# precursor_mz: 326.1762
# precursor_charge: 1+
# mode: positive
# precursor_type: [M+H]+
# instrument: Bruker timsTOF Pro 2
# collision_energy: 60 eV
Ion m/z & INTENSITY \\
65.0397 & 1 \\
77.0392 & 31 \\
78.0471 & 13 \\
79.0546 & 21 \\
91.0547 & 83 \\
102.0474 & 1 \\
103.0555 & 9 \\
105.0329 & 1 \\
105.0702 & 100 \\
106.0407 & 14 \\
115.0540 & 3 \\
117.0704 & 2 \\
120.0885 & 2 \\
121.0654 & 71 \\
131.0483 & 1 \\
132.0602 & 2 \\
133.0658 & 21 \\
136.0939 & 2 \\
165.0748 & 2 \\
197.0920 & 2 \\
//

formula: C20H23NO3
smiles: COc1cccc(CN(C)C(=O)CC2CCOc3ccccc32)c1
